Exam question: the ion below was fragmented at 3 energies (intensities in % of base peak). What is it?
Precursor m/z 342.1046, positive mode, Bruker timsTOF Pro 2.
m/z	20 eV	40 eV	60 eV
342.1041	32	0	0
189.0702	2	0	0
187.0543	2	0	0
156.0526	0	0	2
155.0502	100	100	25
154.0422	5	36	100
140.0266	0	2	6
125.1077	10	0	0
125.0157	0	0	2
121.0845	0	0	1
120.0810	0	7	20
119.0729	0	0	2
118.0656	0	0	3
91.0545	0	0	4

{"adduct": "[M+H]+", "formula": "C15H20ClN3O2S", "smiles": "c1cc(C)c(Cl)cc1N(C)S(=O)(=O)c1cn(CC(C)C)cn1", "name": "N-(3-chloro-4-methylphenyl)-N-methyl-1-(2-methylpropyl)-1H-imidazole-4-sulfonamide"}
